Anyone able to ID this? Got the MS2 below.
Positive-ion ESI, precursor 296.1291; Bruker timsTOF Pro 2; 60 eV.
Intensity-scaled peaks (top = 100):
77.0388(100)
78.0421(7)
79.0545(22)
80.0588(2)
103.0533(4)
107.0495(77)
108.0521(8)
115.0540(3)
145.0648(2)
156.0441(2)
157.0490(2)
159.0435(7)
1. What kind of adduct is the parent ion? [M+H]+
2. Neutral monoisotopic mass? 295.1208
3. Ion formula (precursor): C18H18NO3+
4. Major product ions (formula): 159.0435 C10H7O2+; 107.0495 C7H7O+; 103.0533 C8H7+; 79.0545 C6H7+; 77.0388 C6H5+
5. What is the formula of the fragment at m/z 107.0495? C7H7O+
6. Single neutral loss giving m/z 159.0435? C8H11NO
7. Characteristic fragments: 77.0388 = phenyl
8. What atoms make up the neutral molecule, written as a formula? C18H17NO3
9. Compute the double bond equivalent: 11
10. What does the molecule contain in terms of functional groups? amide, phenol, benzene ring, furan
11. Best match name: N-[(3-hydroxyphenyl)methyl]-N,3-dimethyl-1-benzofuran-2-carboxamide
12. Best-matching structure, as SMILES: c12ccccc1c(C)c(C(=O)N(C)Cc1cccc(O)c1)o2
